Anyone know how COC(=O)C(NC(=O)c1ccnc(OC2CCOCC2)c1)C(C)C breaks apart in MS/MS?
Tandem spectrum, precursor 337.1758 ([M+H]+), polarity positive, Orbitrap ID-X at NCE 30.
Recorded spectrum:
(57.070, 3) / (67.054, 6) / (85.065, 5) / (122.024, 7) / (137.096, 4) / (147.092, 4) / (193.097, 100) / (253.118, 79) / (277.155, 3)
